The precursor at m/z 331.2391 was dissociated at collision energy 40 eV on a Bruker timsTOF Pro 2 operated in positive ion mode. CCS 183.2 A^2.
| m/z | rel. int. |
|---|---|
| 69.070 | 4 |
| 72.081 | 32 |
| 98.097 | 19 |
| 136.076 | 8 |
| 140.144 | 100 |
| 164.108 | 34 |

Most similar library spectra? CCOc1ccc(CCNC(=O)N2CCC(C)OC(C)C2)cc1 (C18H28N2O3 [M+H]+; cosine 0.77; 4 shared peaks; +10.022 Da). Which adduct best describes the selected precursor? [M+H]+. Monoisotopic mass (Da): 330.2307. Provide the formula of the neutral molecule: C20H30N2O2. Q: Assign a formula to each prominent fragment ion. 164.108 C10H14NO+, 140.144 C9H18N+, 136.076 C8H10NO+, 98.097 C6H12N+, 72.081 C4H10N+, 69.070 C5H9+. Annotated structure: COc1ccc2c(c1)CCCN2C(=O)CN(C(C)C)C1CCCC1.
